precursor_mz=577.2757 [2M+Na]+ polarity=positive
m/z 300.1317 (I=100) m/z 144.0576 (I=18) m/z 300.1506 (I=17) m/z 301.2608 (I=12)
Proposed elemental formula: C14H19N3O3
Elemental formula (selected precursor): C28H38N6NaO6+
Assigned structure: CCc1cncc(C(=O)N2CC(OC)CC2C(N)=O)c1
Which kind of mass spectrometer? Bruker timsTOF Pro 2
Collision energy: 60 eV
CCS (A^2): 247.1
